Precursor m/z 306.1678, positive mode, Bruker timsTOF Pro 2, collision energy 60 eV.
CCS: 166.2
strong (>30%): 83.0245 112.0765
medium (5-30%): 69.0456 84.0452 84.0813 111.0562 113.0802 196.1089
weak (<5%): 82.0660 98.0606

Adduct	[M+H]+
Formula	C13H19N7O2
Smiles	Cc1noc(C2CN(Cc3nnnn3C3CC3)CC(C)O2)n1
